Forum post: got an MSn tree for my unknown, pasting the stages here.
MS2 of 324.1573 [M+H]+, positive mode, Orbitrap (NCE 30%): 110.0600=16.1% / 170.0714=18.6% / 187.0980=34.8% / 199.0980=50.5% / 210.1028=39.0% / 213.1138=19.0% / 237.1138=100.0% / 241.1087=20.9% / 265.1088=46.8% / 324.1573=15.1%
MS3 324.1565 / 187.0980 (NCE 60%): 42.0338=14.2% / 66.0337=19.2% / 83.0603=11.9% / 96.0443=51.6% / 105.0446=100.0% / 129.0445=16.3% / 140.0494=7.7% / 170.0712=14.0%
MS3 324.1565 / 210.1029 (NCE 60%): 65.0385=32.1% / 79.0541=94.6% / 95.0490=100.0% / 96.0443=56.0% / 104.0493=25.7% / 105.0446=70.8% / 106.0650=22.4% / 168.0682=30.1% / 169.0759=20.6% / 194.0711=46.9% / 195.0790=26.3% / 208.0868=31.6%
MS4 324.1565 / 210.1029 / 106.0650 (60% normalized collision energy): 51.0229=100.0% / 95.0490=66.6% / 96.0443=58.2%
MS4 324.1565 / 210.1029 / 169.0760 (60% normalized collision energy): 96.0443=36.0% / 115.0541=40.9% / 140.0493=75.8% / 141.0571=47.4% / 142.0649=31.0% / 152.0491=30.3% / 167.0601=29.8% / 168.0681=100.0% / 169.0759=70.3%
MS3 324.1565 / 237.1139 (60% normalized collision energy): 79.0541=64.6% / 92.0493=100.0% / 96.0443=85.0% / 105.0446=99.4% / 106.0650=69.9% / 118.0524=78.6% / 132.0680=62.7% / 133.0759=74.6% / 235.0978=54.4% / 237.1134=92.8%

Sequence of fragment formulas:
C16H18N7O+, minus C6H7N3O gives C10H11N4+
C16H18N7O+, minus C3H6N4O gives C13H12N3+, minus C2H3N gives C11H9N2+
FORMULA	C16H17N7O
SMILES	Cc1cc(N2CC(O)(c3cnnn3C)C2)nc(-c2ccccn2)n1
